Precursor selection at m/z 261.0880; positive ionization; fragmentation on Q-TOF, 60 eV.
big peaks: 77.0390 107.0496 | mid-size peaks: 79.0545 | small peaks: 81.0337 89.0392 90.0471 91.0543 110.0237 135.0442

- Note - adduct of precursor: [M+H]+
- Candidate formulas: C10H13FN2O5 (-0.5 ppm), C6H18ClN4O3P (+0.8 ppm), C14H8N6 (-1.2 ppm), C13H12N2O4 (+3.9 ppm), C11H14F2N2OS (+4.7 ppm); 28 CHNOPSFCl formulas within 10 ppm
- Molecular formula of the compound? C13H12N2O4
- Which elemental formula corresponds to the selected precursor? C13H13N2O4+
- Which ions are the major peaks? 135.0442 C8H7O2+, 107.0496 C7H7O+, 89.0392 C7H5+, 79.0545 C6H7+, 77.0390 C6H5+
- Which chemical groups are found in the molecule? carboxylic acid, amide, benzene ring
- What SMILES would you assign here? Cc1ocnc1C(=O)NCc1ccc(C(=O)O)cc1
